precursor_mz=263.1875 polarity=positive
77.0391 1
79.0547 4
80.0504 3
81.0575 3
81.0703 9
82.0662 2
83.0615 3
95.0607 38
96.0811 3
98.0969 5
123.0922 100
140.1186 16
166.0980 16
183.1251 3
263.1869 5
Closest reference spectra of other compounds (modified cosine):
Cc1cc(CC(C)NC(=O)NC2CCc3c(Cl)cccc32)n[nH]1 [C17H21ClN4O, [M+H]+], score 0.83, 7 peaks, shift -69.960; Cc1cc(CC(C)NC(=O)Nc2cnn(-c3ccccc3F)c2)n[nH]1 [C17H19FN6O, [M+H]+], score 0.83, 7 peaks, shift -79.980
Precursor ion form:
[M+H]+
Molecular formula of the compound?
C14H22N4O
Annotate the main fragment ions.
166.0980 C8H12N3O+; 140.1186 C7H14N3+; 123.0922 C7H11N2+; 98.0969 C6H12N+; 95.0607 C5H7N2+; 81.0703 C6H9+; 79.0547 C6H7+
Which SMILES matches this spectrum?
CC(Cc1cnn(C)c1)NC(=O)NC1CC2CC2C1
Q: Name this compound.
3-{bicyclo[3.1.0]hexan-3-yl}-1-[1-(1-methyl-1H-pyrazol-4-yl)propan-2-yl]urea
Instrument:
Bruker timsTOF Pro 2
Collision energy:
20/40/60 eV combined
Collision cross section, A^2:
167.1
